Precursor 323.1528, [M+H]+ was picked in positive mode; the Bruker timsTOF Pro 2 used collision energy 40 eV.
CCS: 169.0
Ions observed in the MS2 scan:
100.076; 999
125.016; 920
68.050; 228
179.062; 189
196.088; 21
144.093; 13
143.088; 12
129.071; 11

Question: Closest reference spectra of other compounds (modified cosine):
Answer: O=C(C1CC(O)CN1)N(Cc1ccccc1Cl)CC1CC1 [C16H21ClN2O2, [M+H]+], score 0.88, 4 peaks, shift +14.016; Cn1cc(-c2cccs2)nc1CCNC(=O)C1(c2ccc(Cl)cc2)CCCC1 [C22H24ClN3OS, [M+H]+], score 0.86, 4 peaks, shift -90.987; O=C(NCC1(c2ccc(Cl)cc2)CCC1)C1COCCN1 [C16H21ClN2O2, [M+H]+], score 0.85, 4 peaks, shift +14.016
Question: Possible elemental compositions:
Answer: C17H23ClN2O2 (+2.2 ppm), C9H21F3N4O5 (-2.7 ppm), C7H21ClF2N8O2 (+3.5 ppm), C12H24Cl2N6 (+4.9 ppm), C10H19F5N4O2 (+8.4 ppm); 39 CHNOPSFCl formulas within 10 ppm
Question: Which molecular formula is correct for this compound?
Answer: C17H23ClN2O2
Question: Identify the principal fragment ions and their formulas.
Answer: 179.062 C11H12Cl+, 125.016 C7H6Cl+, 100.076 C5H10NO+, 68.050 C4H6N+
Question: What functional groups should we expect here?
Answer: amide, methoxy, secondary amine, benzene ring, pyrrolidine, aryl chloride
Question: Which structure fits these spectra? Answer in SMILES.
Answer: c1(C2(CNC(=O)C3CC(OC)CN3)CCC2)ccccc1Cl
